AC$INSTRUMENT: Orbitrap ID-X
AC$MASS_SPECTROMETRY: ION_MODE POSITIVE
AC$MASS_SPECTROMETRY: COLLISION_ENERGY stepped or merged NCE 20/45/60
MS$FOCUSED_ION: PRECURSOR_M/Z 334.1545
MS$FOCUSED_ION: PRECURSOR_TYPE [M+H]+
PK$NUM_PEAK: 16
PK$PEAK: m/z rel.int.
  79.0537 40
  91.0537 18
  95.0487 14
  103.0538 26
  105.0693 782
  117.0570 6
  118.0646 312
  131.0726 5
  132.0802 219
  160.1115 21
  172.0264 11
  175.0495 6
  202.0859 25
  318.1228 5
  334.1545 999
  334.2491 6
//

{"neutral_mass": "333.1477", "precursor_ion": "C20H20N3O2+", "formula": "C20H19N3O2", "rdbe": "13", "groups": "methoxy; tertiary amine; nitrile; benzene ring", "name": "5-(3-(Isoindolin-2-yl)propoxy)-4-methoxyisophthalonitrile", "smiles": "COc1c(C#N)cc(C#N)cc1OCCCN1Cc2ccccc2C1"}
